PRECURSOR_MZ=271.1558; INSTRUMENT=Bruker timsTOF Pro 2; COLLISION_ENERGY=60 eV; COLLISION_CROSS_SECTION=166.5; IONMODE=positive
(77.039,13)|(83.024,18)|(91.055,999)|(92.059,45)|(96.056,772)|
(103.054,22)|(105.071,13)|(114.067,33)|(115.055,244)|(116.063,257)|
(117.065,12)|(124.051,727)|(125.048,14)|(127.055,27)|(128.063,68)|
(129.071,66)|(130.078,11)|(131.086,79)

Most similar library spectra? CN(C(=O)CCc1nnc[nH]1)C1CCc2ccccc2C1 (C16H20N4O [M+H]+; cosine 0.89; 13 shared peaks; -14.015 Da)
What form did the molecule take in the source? [M+H]+
State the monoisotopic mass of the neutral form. 270.1481
Chemical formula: C15H18N4O
Total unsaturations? 9
Report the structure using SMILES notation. Cc1n[nH]c(CC(=O)N2CC(C)C2c2ccccc2)n1
Can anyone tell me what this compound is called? 2-(3-methyl-1H-1,2,4-triazol-5-yl)-1-(3-methyl-2-phenylazetidin-1-yl)ethan-1-one
